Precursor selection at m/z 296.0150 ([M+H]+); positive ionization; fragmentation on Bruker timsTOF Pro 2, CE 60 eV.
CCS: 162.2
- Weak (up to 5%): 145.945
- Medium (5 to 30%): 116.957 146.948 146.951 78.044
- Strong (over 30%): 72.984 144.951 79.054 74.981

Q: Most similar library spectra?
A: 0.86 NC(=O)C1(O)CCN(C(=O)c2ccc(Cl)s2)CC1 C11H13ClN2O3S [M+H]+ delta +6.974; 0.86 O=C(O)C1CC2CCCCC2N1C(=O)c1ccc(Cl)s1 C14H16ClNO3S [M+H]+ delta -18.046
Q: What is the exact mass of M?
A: 295.0070
Q: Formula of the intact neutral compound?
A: C13H10ClNO3S
Q: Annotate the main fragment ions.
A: 144.951 C5H2ClOS+, 116.957 C4H2ClS+, 79.054 C6H7+
Q: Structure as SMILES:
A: O=C(NC(C(=O)O)c1ccccc1)c1ccc(Cl)s1
Q: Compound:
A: (2S)-2-[(5-chlorothiophen-2-yl)formamido]-2-phenylacetic acid
